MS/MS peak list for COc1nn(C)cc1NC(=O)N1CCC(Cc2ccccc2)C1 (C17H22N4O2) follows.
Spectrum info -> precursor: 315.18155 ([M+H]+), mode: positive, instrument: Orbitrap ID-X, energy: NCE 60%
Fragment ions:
tall [> 30 %] | 91.05391 [C7H7+] 95.02366 [C4H3N2O+] 117.06958 [C9H9+]
medium [5–30 %] | 105.06952 [C8H9+] 113.03429 130.07739 [C10H10+] 145.10092 [C11H13+] 162.12749 [C11H16N+]
